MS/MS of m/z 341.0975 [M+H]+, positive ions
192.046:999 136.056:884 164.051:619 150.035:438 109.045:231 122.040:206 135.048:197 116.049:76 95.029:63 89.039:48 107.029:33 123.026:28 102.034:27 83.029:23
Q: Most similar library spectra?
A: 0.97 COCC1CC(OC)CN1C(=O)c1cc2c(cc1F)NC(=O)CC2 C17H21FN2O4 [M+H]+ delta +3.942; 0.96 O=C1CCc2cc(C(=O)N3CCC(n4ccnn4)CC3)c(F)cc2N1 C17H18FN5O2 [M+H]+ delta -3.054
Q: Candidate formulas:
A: C15H17FN2O4S (+2.7 ppm), C13H23Cl2N2O2P (+8.2 ppm), C14H20F3O2PS (+8.4 ppm), C13H25O4PS2 (-8.7 ppm); 100 CHNOPSFCl formulas within 10 ppm
Q: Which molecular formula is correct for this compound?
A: C15H17FN2O4S
Q: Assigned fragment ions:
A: 192.046 C10H7FNO2+; 164.051 C9H7FNO+; 136.056 C8H7FN+
Q: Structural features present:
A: amide, lactam, sulfone, benzene ring, aryl fluoride
Q: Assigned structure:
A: CC1(NC(=O)c2cc3c(cc2F)NC(=O)CC3)CCS(=O)(=O)C1
Q: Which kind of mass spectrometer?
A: Bruker timsTOF Pro 2
Q: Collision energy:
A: 60 eV
Q: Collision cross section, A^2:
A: 177.5
